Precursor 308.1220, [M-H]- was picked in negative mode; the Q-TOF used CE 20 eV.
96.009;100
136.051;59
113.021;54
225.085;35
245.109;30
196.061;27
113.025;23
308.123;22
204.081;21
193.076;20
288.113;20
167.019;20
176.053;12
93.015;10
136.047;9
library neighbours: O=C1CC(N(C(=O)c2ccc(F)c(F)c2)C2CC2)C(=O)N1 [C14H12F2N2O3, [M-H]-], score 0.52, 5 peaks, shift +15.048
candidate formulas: C16H21FNO2P (-0.4 ppm), C15H17F2N3O2 (+1.3 ppm), C18H19N3S (-2.2 ppm), C14H22ClF2NO2 (-4.6 ppm), C10H17F6N3O (+5.5 ppm); 31 CHNOPSFCl formulas within 10 ppm
formula: C15H17F2N3O2
precursor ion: C15H16F2N3O2-
fragments: 225.085 C11H11F2N2O-, 136.051 C6H6N3O-, 113.021 C6H3F2-
smiles: CCC(NC(=O)NCc1cc(C)no1)c1cc(F)ccc1F
